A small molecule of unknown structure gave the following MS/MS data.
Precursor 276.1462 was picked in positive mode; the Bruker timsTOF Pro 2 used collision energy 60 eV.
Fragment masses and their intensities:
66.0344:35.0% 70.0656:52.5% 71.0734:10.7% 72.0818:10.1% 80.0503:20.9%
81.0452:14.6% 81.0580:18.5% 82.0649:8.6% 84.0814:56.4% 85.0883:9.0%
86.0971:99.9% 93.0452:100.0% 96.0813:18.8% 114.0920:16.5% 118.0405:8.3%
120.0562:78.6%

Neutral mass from [M+H]+: 276.1462 - 1.0073 = 275.1389 Da.
A 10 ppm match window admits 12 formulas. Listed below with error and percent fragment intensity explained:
C10H18FN5O3 -1.6 ppm, 84%
C13H17N5O2 +2.5 ppm, 100%
C11H22N3O3P -3.5 ppm, 84%
Fragments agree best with C13H17N5O2, which has 8 rings plus double bonds and a +2.5 ppm error.
Assign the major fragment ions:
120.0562 C6H6N3+, loss of C7H12N2O2
93.0452 C5H5N2+, loss of C8H13N3O2
86.0971 C5H12N+, loss of C8H6N4O2
84.0814 C5H10N+, loss of C8H8N4O2
70.0656 C4H8N+, loss of C9H10N4O2
Substructures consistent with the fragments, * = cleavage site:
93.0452 *c1ncncc1C
86.0971 *CN(C)CC(*)C
84.0814 *CN(C)CC(*)C
70.0656 *C(C)CN(*)C
Formula C13H17N5O2 - structure Cc1cncnc1-c1noc(C2CN(C)CC(C)O2)n1.
